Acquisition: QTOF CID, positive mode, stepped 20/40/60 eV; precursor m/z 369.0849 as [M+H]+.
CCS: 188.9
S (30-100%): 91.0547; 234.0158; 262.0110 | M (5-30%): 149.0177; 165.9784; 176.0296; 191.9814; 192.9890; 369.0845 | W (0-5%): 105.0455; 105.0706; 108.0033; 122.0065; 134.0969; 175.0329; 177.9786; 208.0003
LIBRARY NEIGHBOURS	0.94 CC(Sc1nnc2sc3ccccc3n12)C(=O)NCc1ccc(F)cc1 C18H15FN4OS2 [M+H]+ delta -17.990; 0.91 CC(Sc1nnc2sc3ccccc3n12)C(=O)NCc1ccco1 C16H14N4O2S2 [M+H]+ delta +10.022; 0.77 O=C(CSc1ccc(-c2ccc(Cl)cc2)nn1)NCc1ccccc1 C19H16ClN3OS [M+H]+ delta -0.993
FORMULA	C18H16N4OS2
PRECURSOR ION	C18H17N4OS2+
GROUPS	amide; thioether; benzene ring; thiazole
NAME	N-benzyl-2-{7-thia-2,4,5-triazatricyclo[6.4.0.0,2,6]dodeca-1(12),3,5,8,10-pentaen-3-ylsulfanyl}propanamide
SMILES	CC(Sc1nnc2sc3ccccc3n12)C(=O)NCc1ccccc1
